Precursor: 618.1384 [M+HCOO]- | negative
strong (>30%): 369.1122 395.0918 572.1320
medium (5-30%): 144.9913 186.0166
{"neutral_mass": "573.1406", "candidate_formulas": "C23H30ClF5N3O2PS (-0.5 ppm), C25H22F3N7O4S (-0.7 ppm), C21H34Cl2N3O9P (-1.4 ppm), C13H27Cl2F6N9O5 (-2.5 ppm), C16H32ClN3O17 (-3.2 ppm); 337 CHNOPSFCl formulas within 5 ppm", "formula": "C25H22F3N7O4S", "fragments": "572.1320 C25H21F3N7O4S-", "smiles": "FC(F)(F)Oc1ccc(NC(=O)Nc2ccc(N(C)c3ccnc(Nc4cccc(S(N)(=O)=O)c4)n3)cc2)cc1", "instrument": "Orbitrap ID-X", "collision_energy": "NCE 15%"}
